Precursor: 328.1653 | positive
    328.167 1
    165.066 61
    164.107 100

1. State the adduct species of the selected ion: [M+H]+
2. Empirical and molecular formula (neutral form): C18H21N3O3
3. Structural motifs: methoxy, urea, benzene ring, pyridine
4. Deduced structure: COc1cccc2c1CCN(C(=O)Nc1c(C)ccn(C)c1=O)C2
5. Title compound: N-(1,4-dimethyl-2-oxo-1,2-dihydropyridin-3-yl)-5-methoxy-1,2,3,4-tetrahydroisoquinoline-2-carboxamide
6. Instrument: Orbitrap ID-X
7. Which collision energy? 15% (normalized)
